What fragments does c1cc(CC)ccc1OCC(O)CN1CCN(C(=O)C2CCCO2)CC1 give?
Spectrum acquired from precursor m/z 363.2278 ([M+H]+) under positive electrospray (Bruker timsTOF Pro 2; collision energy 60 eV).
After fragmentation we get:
(70.065, 24), (71.049, 100), (79.054, 17), (83.060, 16), (84.068, 17), (97.076, 15), (98.060, 30), (99.092, 56), (100.076, 16), (105.070, 44), (125.108, 19), (133.065, 12)
CCS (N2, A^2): 196.1
